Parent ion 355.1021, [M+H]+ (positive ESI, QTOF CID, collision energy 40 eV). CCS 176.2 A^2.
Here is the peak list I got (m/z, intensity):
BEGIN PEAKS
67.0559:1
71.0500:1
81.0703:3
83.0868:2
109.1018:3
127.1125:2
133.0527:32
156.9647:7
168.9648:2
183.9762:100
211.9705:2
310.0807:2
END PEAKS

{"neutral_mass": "354.0943", "precursor_ion": "C16H24BrN2O2+", "fragments": "183.9762 C7H7BrN+; 156.9647 C6H6Br+; 133.0527 C8H7NO+", "formula": "C16H23BrN2O2", "rdbe": "6", "groups": "amide; secondary amine; benzene ring; aryl bromide", "smiles": "CC(CC1CCOCC1)NC(C(N)=O)c1cccc(Br)c1"}
